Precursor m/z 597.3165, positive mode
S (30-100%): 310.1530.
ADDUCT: [2M+Na]+
FORMULA: C16H21N3O2
INSTRUMENT: Bruker timsTOF Pro 2
COLLISION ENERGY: 40 eV
CCS: 257.9
